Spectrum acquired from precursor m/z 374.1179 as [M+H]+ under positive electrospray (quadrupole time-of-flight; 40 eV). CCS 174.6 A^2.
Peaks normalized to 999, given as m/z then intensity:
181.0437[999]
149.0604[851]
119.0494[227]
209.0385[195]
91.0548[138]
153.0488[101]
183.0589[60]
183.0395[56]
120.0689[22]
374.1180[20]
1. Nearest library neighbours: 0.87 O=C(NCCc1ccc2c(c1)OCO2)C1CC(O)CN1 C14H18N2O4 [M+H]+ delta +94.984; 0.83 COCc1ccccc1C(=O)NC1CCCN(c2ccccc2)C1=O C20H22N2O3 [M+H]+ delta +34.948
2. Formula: C18H19N3O4S
3. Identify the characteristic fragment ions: 91.0548 = benzyl/tropylium
4. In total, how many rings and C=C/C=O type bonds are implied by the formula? 11
5. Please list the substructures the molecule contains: amide; lactam; benzene ring; thiazole
6. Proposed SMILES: O=C(Cc1csc(N2CCCC2=O)n1)NCCc1ccc2c(c1)OCO2
